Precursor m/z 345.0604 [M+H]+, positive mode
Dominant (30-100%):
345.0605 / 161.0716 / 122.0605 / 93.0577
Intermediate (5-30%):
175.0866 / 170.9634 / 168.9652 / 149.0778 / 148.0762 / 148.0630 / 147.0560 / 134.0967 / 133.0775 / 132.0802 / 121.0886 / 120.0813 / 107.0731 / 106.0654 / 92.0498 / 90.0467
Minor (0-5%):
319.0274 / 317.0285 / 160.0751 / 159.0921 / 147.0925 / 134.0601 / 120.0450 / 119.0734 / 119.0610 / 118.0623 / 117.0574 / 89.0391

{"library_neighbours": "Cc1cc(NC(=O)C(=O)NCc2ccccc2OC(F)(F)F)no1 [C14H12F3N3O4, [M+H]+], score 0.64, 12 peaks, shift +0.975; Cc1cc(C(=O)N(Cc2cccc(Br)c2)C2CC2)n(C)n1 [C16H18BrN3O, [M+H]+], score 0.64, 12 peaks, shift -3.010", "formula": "C17H17BrN2O", "smiles": "Cc1ccc(C(=O)N(Cc2cccc(Br)c2)C2CC2)cn1", "instrument": "Bruker timsTOF Pro 2", "collision_energy": "stepped 20/40/60 eV", "ccs": "176.4"}
